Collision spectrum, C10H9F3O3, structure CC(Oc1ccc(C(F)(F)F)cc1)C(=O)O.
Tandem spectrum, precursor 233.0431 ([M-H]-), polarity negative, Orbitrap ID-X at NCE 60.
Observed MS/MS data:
STRONG (above 30% of base peak)	161.0216	121.0092
MEDIUM (5-30%)	141.0155
WEAK (below 5%)	73.0080	139.0198
